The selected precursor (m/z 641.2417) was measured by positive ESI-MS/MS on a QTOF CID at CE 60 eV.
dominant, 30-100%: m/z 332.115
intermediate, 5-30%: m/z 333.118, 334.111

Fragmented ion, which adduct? [2M+Na]+
Calc. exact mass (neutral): 309.1259
Formula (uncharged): C13H19N5O2S
What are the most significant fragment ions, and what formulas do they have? 332.115 C13H19N5NaO2S+
Note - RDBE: 7
